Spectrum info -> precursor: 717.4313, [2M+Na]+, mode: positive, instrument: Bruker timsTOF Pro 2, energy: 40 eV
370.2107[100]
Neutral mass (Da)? 347.2209. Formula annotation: C19H29N3O3. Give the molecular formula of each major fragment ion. 370.2107 C19H29N3NaO3+.
